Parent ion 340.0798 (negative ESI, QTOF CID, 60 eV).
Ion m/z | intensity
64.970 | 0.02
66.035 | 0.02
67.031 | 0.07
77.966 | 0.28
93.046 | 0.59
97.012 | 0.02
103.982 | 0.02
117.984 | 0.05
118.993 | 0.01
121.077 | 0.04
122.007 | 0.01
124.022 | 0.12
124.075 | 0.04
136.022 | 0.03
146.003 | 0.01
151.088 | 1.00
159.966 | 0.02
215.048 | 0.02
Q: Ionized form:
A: [M-H]-
Q: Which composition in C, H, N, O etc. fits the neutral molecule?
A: C14H19N3O3S2
Q: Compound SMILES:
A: O=S(=O)(NCCc1ccsc1)c1cnn(C2CCOCC2)c1
